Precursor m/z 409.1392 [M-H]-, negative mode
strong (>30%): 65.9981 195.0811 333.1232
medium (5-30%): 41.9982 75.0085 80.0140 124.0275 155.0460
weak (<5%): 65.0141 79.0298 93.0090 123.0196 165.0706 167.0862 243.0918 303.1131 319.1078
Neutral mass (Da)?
410.1478
Best-fit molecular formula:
C22H22N2O6
Major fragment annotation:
333.1232 C20H17N2O3-, 195.0811 C14H11O-, 155.0460 C6H7N2O3-
Chemical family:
Benzenoids > Benzene and substituted derivatives > Diphenylmethanes
Which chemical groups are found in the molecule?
carboxylic acid, methoxy, benzene ring, pyrimidine
2D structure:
COc1cc(OC)nc(OC(C(=O)O)C(OC)(c2ccccc2)c2ccccc2)n1
Give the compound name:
Darusentan
Instrument:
Orbitrap ID-X
CE:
NCE 15/20/60 merged
